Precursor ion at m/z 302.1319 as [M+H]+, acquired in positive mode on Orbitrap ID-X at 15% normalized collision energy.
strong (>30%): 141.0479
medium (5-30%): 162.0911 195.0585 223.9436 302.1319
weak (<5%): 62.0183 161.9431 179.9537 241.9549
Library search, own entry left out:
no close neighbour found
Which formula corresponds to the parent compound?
C16H19N3OS
Top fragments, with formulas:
195.0585 C9H11N2OS+, 162.0911 C10H12NO+, 141.0479 C6H9N2S+
Determine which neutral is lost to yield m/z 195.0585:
C7H9N
Assigned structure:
S(CCC(=O)Nc1cccc(C)c1)c1nc(C)cc(C)n1
